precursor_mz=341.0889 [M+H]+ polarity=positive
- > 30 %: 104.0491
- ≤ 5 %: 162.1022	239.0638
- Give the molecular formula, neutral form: C17H16N4S2
- Identify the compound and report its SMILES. CN(C)N=C1SC(=Nc2ccccc2)C(=Nc2ccccc2)S1
- Instrument: Orbitrap ID-X
- Which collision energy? NCE 20
